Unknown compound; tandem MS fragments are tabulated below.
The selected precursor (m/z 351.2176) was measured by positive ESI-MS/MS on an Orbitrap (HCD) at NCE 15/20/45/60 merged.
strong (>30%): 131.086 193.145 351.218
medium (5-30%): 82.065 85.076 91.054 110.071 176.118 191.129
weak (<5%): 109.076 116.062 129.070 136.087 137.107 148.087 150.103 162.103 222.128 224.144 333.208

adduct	[M+H]+
neutral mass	350.2107
precursor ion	C21H27N4O+
fragments	224.144 C16H18N+, 193.145 C10H17N4+, 191.129 C10H15N4+, 176.118 C10H14N3+, 131.086 C10H11+, 110.071 C5H8N3+, 91.054 C7H7+, 82.065 C5H8N+
diagnostic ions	91.054 = benzyl/tropylium
formula	C21H26N4O
rdbe	11
groups	amide; benzene ring; piperidine
smiles	O=C(Cc1ccc2c(c1)CCC2)N1CCC(c2nnc3n2CCC3)CC1
